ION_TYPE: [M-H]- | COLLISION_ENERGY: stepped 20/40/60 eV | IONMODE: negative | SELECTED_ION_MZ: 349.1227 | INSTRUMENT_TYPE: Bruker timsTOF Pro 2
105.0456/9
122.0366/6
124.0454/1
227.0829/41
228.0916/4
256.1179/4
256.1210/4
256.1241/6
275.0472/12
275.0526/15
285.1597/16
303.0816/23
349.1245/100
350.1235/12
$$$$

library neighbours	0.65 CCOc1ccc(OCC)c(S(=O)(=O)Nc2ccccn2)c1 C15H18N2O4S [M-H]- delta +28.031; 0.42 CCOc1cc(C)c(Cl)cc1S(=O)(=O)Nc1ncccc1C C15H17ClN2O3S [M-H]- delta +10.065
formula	C17H22N2O4S
precursor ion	C17H21N2O4S-
fragments	303.0816 C15H15N2O3S-, 275.0526 C13H11N2O3S-, 105.0456 C6H5N2-
neutral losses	C2H6O (ethanol) to 303.0816
rdbe	8
smiles	c1(OCC)cc(C)c(OCC)cc1S(=O)(=O)Nc1ncccc1C
